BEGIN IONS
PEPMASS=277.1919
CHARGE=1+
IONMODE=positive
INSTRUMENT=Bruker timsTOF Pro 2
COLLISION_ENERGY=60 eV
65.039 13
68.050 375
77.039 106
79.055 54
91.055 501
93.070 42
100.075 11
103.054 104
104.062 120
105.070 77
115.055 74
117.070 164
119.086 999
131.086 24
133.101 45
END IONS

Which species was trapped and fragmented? [M+H]+. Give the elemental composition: C16H24N2O2. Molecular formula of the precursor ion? C16H25N2O2+. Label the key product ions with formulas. 119.086 C9H11+; 91.055 C7H7+; 68.050 C4H6N+. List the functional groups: amide, methoxy, secondary amine, benzene ring, pyrrolidine. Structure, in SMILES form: COC1CNCC1NC(=O)CCc1ccc(C)cc1C. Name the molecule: 3-(2,4-dimethylphenyl)-N-(4-methoxypyrrolidin-3-yl)propanamide.
